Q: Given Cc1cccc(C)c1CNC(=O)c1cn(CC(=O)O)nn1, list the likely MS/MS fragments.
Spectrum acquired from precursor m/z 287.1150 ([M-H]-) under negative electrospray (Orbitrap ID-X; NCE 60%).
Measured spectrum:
m/z 40.0188:4; 41.0028:2; 41.9981:100; 52.0187:4; 54.0344:9; 55.0296:5; 82.0292:2; 95.0245:13; 97.0402:10; 105.0705:7; 130.0655:9
